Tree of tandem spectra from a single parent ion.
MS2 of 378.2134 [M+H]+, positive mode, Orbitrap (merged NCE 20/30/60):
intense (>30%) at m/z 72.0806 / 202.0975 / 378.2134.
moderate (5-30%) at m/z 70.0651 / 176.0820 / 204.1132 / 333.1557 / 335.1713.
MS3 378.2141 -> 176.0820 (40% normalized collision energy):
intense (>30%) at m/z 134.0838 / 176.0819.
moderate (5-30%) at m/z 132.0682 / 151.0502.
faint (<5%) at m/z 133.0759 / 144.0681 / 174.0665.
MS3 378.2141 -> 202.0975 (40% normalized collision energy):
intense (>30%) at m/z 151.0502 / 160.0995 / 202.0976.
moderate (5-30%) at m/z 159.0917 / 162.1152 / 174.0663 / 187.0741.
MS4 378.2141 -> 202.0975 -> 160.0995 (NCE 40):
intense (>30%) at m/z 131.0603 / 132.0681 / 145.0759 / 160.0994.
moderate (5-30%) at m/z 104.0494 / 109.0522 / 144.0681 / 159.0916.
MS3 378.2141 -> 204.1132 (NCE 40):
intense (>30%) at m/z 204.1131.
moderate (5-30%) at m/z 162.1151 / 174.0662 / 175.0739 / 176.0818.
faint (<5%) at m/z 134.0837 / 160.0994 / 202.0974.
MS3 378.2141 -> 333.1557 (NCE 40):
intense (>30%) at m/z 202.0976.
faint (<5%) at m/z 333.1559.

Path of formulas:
C18H28N5O4+ -(C9H18N2O3)-> C9H10N3O+
C18H28N5O4+ -(C7H16N2O3)-> C11H12N3O+ -(CNO)-> C10H12N2+
C18H28N5O4+ -(C7H14N2O3)-> C11H14N3O+
C18H28N5O4+ -(C2H7N)-> C16H21N4O4+
Formula: C18H27N5O4
Smiles: COC(=O)C1CN(C(=O)NCc2ccnc(N3CCN(C)CC3)c2)CCO1
